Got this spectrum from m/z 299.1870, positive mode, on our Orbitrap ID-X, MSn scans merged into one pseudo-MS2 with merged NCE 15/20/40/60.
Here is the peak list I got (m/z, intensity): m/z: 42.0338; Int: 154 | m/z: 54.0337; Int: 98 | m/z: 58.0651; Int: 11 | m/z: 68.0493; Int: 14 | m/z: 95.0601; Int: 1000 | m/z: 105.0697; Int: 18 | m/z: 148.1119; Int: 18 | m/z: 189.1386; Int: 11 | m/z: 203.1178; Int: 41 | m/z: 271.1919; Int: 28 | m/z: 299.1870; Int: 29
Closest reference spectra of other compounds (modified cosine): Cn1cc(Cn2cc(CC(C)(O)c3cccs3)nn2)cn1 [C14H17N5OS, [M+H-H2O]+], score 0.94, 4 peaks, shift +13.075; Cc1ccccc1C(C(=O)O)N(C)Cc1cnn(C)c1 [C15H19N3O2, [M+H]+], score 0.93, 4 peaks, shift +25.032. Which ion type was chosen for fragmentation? [M+H]+. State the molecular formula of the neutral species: C17H22N4O. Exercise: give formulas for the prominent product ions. 203.1178 C12H15N2O+; 95.0601 C5H7N2+; 54.0337 C3H4N+; 42.0338 C2H4N+. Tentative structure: Cn1cc(CN2CCCNC(=O)C2Cc2ccccc2)cn1.
